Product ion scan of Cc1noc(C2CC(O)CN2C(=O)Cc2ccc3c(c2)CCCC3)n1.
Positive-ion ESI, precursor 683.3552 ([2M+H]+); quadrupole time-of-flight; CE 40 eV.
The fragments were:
145.1015: 0.02 (C11H13+); 170.0929: 0.30 (C7H12N3O2+); 177.0545: 0.09; 342.1819: 1.00 (C19H24N3O3+)
Collision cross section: 254.2
